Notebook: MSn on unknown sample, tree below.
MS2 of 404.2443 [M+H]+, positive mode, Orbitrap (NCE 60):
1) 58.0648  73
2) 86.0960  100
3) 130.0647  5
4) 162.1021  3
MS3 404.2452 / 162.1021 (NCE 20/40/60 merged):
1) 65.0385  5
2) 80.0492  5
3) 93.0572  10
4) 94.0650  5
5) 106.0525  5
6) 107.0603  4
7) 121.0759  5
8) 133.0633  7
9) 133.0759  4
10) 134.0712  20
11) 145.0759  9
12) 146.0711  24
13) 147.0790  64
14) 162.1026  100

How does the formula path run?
C24H30N5O+, minus C15H18N2O gives C9H12N3+
1. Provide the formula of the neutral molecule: C24H29N5O
2. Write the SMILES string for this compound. c1c(NC(=O)CCc2c[nH]c3ccccc23)ccc2c1nc(C)n2CCCN(C)C
